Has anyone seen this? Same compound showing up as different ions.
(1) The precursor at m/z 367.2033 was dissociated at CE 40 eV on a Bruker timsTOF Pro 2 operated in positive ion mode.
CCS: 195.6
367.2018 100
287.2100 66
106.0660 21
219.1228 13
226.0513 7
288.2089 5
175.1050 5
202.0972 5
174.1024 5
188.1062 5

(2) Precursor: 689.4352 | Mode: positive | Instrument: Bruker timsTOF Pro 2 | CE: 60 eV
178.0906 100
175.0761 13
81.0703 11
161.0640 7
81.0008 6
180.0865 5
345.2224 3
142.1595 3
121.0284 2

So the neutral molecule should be 344.2141 from 367.2033 as [M+Na]+, 344.2140 from 689.4352 as [2M+H]+.
{"formula": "C17H32N2O3S", "fragments": "from the [M+Na]+ precursor, 287.2100 C16H28N2NaO+, 226.0513 C8H13NNaO3S+, 174.1024 C10H15NaO+, 106.0660 C7H8N+", "smiles": "CCC1CCCCC1CNC(=O)NC1CCC(S(C)(=O)=O)CC1", "name": "3-[(2-ethylcyclohexyl)methyl]-1-[(1s,4s)-4-methanesulfonylcyclohexyl]urea"}
